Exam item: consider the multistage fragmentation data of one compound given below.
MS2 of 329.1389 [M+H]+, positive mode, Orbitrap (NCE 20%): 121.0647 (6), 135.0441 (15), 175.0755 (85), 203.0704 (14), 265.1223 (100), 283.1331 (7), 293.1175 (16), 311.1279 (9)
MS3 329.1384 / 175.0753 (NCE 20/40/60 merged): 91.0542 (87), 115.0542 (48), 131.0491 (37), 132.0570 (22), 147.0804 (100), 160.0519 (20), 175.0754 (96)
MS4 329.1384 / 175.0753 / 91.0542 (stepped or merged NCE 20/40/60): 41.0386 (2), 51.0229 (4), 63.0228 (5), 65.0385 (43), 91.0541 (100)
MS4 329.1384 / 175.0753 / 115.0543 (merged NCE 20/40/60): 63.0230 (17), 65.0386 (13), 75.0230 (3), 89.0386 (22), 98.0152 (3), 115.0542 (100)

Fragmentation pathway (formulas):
C19H21O5+, minus C8H10O3 gives C11H11O2+, minus C4H4O2 gives C7H7+
C19H21O5+, minus C8H10O3 gives C11H11O2+, minus C2H4O2 gives C9H7+
- Give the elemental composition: C19H20O5
- What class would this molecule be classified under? Phenylpropanoids and polyketides / Stilbenes
- Translate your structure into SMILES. COc1ccccc1C(=O)C(CCC(=O)O)c1ccccc1OC
